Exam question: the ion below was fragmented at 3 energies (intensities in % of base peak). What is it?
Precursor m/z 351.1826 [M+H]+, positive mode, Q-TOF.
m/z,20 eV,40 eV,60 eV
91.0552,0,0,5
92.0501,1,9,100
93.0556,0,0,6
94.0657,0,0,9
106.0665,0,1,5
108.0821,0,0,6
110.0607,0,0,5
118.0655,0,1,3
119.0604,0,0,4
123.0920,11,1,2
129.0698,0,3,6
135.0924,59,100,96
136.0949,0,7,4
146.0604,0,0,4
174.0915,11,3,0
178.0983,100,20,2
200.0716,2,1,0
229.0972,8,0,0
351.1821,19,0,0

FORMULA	C20H22N4O2
SMILES	c1cc(C2C(CNCc3ccc(OC)c(C#N)c3)CC(=O)N2C)ccn1
